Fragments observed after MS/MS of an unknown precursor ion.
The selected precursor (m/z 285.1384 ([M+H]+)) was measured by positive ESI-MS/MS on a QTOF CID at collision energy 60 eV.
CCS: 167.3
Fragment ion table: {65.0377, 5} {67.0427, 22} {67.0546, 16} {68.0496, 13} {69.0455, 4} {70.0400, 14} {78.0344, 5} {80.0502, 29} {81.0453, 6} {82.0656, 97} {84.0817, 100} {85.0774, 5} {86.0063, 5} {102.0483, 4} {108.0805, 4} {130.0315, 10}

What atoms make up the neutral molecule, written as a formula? C12H20N4O2S
SMILES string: O=S(=O)(CCC1CC1)N1CCCC(n2ccnn2)C1
